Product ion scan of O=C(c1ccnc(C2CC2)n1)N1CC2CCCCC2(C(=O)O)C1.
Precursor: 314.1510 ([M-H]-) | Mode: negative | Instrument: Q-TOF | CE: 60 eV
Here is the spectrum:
• 91.0305,100
• 117.0450,9
• 119.0606,20
Ion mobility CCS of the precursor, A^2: 182.7
